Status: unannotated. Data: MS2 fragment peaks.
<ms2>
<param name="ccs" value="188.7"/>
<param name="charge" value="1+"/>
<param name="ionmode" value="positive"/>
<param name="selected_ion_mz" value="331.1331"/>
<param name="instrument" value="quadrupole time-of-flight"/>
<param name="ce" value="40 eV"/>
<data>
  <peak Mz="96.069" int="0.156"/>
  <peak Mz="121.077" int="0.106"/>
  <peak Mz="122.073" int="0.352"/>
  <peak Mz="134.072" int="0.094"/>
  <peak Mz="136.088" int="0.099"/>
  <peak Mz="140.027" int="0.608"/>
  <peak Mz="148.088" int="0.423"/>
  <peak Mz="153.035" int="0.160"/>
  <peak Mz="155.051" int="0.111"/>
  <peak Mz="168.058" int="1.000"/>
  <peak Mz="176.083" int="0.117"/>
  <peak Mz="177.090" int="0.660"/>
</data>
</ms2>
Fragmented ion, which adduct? [M+H]+. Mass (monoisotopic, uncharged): 330.1247. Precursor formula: C17H20ClN4O+. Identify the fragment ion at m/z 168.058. C9H11ClN+. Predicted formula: C17H19ClN4O. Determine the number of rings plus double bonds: 10. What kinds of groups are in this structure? aniline nitrogen; benzene ring; pyrazole; aryl chloride. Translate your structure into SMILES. CCc1ccc(NCc2cc(-c3cnn(C)c3C)no2)cc1Cl.
